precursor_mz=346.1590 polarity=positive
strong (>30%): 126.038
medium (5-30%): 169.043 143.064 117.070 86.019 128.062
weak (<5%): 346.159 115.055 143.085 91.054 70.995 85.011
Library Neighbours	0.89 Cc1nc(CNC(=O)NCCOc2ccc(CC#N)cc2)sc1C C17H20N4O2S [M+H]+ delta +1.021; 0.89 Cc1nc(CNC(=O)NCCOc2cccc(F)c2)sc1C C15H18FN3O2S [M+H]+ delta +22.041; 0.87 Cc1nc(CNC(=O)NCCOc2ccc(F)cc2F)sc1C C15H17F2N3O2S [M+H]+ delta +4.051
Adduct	[M+H]+
Candidate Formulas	C18H23N3O2S (+1.8 ppm), C10H19N9O5 (+2.3 ppm), C20H24ClNO2 (+6.3 ppm); 57 CHNOPSFCl formulas within 10 ppm
Formula	C18H23N3O2S
Smiles	Cc1nc(CNC(=O)NC2CCOC(c3ccccc3)C2)sc1C
Instrument	Bruker timsTOF Pro 2
Collision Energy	stepped 20/40/60 eV
Ccs	190.2
